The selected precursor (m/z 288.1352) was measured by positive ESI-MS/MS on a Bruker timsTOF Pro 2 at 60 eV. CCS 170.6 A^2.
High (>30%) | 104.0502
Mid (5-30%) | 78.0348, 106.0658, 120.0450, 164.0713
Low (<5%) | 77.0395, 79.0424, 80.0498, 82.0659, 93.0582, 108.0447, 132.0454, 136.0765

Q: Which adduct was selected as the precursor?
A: [M+H]+
Q: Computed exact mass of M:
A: 287.1270
Q: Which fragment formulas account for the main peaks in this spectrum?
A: 164.0713 C9H10NO2+; 120.0450 C7H6NO+; 106.0658 C7H8N+; 104.0502 C7H6N+; 78.0348 C5H4N+
Q: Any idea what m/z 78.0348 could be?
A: C5H4N+
Q: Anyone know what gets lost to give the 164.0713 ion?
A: C6H8N2O
Q: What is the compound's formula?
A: C15H17N3O3
Q: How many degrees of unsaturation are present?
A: 9
Q: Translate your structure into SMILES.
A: COC(=O)C(Cc1ccncc1)NC(=O)c1cccn1C
